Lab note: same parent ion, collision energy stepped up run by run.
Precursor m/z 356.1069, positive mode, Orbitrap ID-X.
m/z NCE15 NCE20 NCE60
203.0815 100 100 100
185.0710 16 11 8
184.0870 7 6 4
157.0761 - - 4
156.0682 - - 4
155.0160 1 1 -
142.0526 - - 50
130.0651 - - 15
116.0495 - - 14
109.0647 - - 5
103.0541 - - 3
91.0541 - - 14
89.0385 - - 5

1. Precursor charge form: [M+H]+
2. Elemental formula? C18H17N3O3S
3. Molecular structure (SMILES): Cc1ccc(S(=O)(=O)NC(=O)c2cc(C)n(-c3ccccc3)n2)cc1
